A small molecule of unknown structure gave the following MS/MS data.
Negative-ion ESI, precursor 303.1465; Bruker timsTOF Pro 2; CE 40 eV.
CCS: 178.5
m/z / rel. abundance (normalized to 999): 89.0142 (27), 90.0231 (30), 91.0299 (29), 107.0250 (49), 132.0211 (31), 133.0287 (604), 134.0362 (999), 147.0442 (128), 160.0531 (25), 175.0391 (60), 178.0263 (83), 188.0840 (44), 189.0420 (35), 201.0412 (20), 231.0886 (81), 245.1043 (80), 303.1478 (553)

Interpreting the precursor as [M-H]- gives M = 303.1465 + 1.0073, i.e. 304.1538 Da.
Within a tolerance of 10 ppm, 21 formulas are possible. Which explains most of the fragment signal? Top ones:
C15H20N4O3 +0.8 ppm, 100%
C9H21N8O2P +4.2 ppm, 97%
C11H16N10O +9.6 ppm, 96%
Formula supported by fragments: C15H20N4O3, +0.8 ppm, RDBE 8.
Fragment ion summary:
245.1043 C12H13N4O2-, loss of C3H6O
231.0886 C11H11N4O2-, loss of C4H8O
189.0420 C8H5N4O2-, loss of C7H14O
134.0362 C6H4N3O-, loss of C9H15NO2
132.0211 C6H2N3O-, loss of C9H17NO2
These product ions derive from CCC1CN(C(=O)c2ccc3[nH]c(=O)[nH]c3n2)CC(CC)O1, molecular formula C15H20N4O3.
